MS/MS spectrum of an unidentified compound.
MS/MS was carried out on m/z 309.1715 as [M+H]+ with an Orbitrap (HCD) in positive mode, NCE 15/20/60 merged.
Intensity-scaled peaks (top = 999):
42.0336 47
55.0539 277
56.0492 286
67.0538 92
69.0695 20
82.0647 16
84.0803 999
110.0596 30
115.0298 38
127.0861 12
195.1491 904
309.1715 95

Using [M+H]+, the arithmetic 309.1715 - 1.0073 gives 308.1642 Da for M.
Got 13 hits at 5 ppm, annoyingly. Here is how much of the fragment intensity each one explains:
C18H20N4O +1.7 ppm, 99%
C15H21FN4O2 -2.0 ppm, 100%
C8H18F2N10O +3.0 ppm, 100%
No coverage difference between C15H21FN4O2 and C8H18F2N10O was observed; formula = C15H21FN4O2 (-2.0 ppm, RDBE 7).
Fragment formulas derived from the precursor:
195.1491 C11H19N2O+, loss of C4H3FN2O
115.0298 C4H4FN2O+, loss of C11H18N2O
84.0803 C5H10N+, loss of C10H12FN3O2; tetrahydropyridinium (piperidine type)
67.0538 C5H7+, loss of C10H15FN4O2
56.0492 C3H6N+, loss of C12H16FN3O2
55.0539 C4H7+, loss of C11H15FN4O2
42.0336 C2H4N+, loss of C13H18FN3O2
Structure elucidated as O=C(NC1CCCC1)N1CCC(Oc2ncc(F)cn2)CC1; its formula is C15H21FN4O2.
